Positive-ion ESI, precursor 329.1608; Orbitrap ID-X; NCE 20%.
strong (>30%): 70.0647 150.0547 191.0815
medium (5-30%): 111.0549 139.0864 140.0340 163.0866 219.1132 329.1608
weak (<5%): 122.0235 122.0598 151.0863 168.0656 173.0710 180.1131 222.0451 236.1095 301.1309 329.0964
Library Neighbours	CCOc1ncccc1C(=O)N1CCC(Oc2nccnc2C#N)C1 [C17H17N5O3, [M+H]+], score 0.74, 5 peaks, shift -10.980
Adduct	[M+H]+
Neutral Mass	328.1535
Candidate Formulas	C17H20N4O3 (-0.1 ppm), C17H28O2S2 (+1.4 ppm), C12H20F4N4O2 (+3.9 ppm), C14H26F2O4S (+4.7 ppm), C14H27ClF2N2S (-5.0 ppm); 23 CHNOPSFCl formulas within 5 ppm
Formula	C17H20N4O3
Diagnostic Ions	70.0647 = pyrrolinium (proline/pyrrolidine immonium)
Smiles	CCOc1ncccc1C(=O)N1CCC(Oc2ccc(C)nn2)C1
